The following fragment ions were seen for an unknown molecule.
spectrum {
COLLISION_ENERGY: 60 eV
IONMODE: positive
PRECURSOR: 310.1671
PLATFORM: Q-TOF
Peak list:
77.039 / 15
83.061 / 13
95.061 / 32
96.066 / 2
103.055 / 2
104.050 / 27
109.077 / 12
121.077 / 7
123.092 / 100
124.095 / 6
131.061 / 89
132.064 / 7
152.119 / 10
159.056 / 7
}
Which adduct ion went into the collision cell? [M+H]+. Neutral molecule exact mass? 309.1590. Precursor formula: C17H20N5O+. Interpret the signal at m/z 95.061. C5H7N2+. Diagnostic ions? 77.039 = phenyl. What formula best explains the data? C17H19N5O. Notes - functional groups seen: amide; benzene ring; pyrrolidine; imidazole; pyrazole. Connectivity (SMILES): c1cn(C)c(C2CCN(C(=O)Cc3n[nH]c4ccccc34)C2)n1.
